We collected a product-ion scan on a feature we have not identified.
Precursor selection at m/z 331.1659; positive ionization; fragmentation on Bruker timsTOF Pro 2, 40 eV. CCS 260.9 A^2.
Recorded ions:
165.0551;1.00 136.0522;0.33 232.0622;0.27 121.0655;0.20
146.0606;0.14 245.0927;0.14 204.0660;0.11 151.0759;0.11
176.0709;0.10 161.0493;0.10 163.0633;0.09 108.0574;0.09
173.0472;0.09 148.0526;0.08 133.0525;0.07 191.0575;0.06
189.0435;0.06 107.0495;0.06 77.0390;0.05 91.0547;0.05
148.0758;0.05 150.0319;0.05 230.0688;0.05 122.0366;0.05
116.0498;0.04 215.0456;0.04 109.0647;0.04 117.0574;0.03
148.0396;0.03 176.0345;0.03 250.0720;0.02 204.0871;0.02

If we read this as [M+H]+, the neutral should be 331.1659 - 1.0073 = 330.1586 Da.
Accurate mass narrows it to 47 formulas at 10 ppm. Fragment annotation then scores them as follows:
C11H22N8O2S -0.1 ppm, 93%
C18H22N2O4 +2.0 ppm, 96%
C12H23N6O3P +5.1 ppm, 78%
C11H19FN8O3 +6.7 ppm, 85%
Fragment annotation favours C18H22N2O4, with a +2.0 ppm error and RDBE of 9.
Here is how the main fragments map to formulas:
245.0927 C13H13N2O3+, loss of C5H10O
232.0622 C12H10NO4+, loss of C6H13N
146.0606 C9H8NO+, loss of C9H15NO3
136.0522 C8H8O2+, loss of C10H15N2O2
121.0655 C8H9O+, loss of C10H14N2O3
Cleaved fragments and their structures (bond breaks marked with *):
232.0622 *C(=O)c1cc(-c2cc(OC)ccc2OC)on1
136.0522 *c1cc(OC)ccc1OC
Taken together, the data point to COc1ccc(OC)c(-c2cc(C(=O)N(C)C(C)C3CC3)no2)c1 (C18H22N2O4).
